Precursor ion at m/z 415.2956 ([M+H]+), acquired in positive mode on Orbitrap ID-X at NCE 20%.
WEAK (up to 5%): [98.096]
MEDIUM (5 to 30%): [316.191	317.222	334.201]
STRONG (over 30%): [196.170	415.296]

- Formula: C25H38N2O3
- Title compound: 2-ETHYL-1-(3-{[4-(4-METHYLPIPERIDINE-1-CARBONYL)PHENOXY]METHYL}PIPERIDIN-1-YL)BUTAN-1-ONE
- SMILES: O=C(C(CC)CC)N1CCCC(COc2ccc(C(=O)N3CCC(C)CC3)cc2)C1
